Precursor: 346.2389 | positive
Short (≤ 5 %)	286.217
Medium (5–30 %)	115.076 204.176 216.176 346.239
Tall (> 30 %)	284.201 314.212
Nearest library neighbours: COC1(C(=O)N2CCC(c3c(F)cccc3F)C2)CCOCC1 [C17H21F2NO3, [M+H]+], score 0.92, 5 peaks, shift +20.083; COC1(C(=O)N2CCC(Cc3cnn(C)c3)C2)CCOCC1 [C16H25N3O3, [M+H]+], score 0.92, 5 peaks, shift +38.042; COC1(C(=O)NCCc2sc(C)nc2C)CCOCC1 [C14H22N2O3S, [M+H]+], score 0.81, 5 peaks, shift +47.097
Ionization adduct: [M+H]+
What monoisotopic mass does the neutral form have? 345.2304
So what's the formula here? C21H31NO3
Annotated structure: COC1(C(=O)N2CCCC(CCCc3ccccc3)C2)CCOCC1
Instrument: Bruker timsTOF Pro 2
Energy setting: 20 eV
